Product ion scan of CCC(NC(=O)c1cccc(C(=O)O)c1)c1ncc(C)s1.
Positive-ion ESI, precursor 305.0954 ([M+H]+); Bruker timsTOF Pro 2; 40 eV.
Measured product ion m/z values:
73.0107  15, 100.0218  2 = C4H6NS+, 112.0221  21 = C5H6NS+, 121.0287  7 = C7H5O2+, 140.0535  100 = C7H10NS+
142.0490  4, 149.0238  14 = C8H5O3+
Ion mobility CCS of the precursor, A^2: 173.1
